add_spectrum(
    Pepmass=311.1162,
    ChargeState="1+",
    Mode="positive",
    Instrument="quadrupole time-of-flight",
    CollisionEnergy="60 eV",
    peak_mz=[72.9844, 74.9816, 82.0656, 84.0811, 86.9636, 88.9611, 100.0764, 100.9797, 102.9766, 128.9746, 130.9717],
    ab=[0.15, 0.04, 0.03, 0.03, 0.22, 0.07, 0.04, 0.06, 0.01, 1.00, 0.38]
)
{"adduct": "[M+H]+", "neutral_mass": "310.1084", "precursor_ion": "C15H20ClN2O3+", "fragments": "128.9746 C5H2ClO2+, 100.9797 C4H2ClO+, 100.0764 C5H10NO+, 82.0656 C5H8N+, 72.9844 C3H2Cl+", "diagnostic_ions": "84.0811 = tetrahydropyridinium (piperidine type)", "formula": "C15H19ClN2O3", "rdbe": "7", "groups": "amide, lactam, piperidine, furan, aryl chloride", "smiles": "O=C(c1ccoc1Cl)N1CCCC(N2CCCCC2=O)C1"}
